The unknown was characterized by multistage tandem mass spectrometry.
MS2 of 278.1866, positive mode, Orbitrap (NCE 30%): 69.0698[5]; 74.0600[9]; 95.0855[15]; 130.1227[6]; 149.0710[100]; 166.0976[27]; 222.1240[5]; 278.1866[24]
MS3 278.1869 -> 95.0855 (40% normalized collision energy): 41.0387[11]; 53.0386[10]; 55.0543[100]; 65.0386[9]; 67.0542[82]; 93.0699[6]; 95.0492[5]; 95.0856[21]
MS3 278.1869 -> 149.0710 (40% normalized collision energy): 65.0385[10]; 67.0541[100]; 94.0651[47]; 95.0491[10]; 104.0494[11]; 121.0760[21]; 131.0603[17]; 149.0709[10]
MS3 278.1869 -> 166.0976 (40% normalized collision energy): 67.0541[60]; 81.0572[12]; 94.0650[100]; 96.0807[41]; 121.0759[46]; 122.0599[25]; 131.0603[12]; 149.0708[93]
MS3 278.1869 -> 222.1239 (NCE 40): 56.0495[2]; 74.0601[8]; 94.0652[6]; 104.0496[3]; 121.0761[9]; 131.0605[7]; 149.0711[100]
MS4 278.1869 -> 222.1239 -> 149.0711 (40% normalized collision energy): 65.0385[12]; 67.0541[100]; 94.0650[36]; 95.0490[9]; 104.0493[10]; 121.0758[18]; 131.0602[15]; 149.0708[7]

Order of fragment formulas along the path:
C15H24N3O2+ -(C8H13N3O2)-> C7H11+
C15H24N3O2+ -(C7H15NO)-> C8H9N2O+
C15H24N3O2+ -(C7H12O)-> C8H12N3O+
C15H24N3O2+ -(C4H8)-> C11H16N3O2+ -(C3H7NO)-> C8H9N2O+
Adduct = [M+H]+
Formula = C15H23N3O2
Smiles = CC(C)c1ncncc1C(=O)NC1CCOC(C)(C)C1
